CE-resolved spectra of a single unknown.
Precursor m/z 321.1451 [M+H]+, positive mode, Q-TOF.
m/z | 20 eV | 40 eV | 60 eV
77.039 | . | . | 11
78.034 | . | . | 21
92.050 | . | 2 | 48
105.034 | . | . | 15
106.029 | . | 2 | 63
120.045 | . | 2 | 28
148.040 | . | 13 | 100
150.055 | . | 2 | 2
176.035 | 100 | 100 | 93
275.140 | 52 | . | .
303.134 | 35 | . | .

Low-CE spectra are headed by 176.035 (C9H6NO3+); high-CE spectra are headed by 148.040 (C8H6NO2+).
{"formula": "C16H20N2O5", "smiles": "CCC(CC)(CNC(=O)c1ccc2c(c1)OCC(=O)N2)C(=O)O"}
